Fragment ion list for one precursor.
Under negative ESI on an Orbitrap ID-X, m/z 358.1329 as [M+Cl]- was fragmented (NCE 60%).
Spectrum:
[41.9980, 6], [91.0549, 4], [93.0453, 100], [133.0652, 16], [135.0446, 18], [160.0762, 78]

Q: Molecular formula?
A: C19H21N3O2
Q: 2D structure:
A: C1CCN(C(=O)c2ccc(C)cc2)CC1C(=O)Nc1ccncc1
Q: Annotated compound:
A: 1-(4-methylbenzoyl)-N-(pyridin-4-yl)piperidine-3-carboxamide
